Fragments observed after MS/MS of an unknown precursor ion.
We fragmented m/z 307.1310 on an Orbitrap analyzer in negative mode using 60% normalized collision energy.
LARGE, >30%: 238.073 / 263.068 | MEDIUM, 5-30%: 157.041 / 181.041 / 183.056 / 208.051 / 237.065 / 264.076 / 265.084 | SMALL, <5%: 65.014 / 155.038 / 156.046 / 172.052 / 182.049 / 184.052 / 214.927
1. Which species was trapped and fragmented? [M-H]-
2. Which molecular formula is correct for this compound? C16H16N6O
3. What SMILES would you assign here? CC(C)n1nc(-c2cc3cc(O)ccc3[nH]2)c2c(N)ncnc21
